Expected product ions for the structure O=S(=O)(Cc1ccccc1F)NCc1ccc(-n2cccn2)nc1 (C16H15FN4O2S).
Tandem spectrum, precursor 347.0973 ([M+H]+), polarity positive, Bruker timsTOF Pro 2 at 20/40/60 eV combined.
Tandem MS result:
strong (>30%): 145.0644 173.0829 347.0985 [C16H16FN4O2S+]
medium (5-30%): 109.0456 [C7H6F+] 118.0566 146.0715 [C8H8N3+] 158.0720 221.0497 [C9H9N4OS+]
weak (<5%): 105.0458 106.0532 119.0606 144.0567 283.1354
Ion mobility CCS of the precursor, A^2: 177.6
